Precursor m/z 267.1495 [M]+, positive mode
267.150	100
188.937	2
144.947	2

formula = C17H19N2O+
instrument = Orbitrap ID-X
collision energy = NCE 20
